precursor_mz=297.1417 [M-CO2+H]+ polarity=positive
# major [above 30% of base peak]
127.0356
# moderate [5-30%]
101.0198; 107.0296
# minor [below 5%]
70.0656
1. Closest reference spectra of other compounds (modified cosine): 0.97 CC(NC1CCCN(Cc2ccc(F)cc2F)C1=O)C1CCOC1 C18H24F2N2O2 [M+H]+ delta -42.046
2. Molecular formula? C16H18F2N2O4
3. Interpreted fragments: 127.0356 C7H5F2+, 107.0296 C7H4F+
4. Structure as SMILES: CC(C(=O)O)C(=O)NC1CCCN(Cc2ccc(F)cc2F)C1=O
5. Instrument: Bruker timsTOF Pro 2
6. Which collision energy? 60 eV
7. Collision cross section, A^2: 165.6
